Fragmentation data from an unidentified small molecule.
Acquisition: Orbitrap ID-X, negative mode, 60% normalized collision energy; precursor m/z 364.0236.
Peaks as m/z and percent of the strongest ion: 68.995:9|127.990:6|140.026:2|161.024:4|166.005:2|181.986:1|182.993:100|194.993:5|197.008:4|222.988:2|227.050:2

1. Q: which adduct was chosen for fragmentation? [M-H]-
2. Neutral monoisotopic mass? 365.0310
3. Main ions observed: 194.993 C6H3ClF3N2-, 68.995 CF3-
4. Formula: C14H12Cl2F3N3O
5. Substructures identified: amide, benzene ring, pyrazole, trifluoromethyl, aryl chloride
6. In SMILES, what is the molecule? Cc1cccc(NC(=O)Cn2nc(C(F)(F)F)c(Cl)c2C)c1Cl
